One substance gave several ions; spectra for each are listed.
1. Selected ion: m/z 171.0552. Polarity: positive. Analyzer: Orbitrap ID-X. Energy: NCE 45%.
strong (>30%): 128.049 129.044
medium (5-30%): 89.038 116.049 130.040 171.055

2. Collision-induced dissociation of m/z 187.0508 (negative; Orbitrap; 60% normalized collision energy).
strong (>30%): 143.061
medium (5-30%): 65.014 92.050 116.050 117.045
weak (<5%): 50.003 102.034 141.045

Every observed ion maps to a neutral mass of 188.0585 from 171.0552 as [M+H-H2O]+; 188.0581 from 187.0508 as [M-H]-.
FORMULA: C10H8N2O2
FRAGMENTS: from the [M+H-H2O]+ precursor, 128.049 C9H6N+
SMILES: Nc1c(C(=O)O)cnc2ccccc12
